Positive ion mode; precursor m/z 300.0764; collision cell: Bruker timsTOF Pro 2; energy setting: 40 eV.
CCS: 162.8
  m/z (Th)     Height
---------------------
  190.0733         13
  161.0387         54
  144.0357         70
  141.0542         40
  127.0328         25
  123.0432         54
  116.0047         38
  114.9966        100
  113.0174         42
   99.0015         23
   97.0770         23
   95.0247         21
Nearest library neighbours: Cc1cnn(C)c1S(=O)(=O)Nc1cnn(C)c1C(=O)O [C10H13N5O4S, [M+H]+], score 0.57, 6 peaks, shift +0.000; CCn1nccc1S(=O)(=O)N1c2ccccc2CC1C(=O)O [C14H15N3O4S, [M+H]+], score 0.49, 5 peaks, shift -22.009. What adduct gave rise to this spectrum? [M+H]+. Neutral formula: C10H13N5O4S. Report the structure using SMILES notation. CCn1nccc1S(=O)(=O)Nc1cnn(C)c1C(=O)O. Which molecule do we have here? 4-(1-ethyl-1H-pyrazole-5-sulfonamido)-1-methyl-1H-pyrazole-5-carboxylic acid.
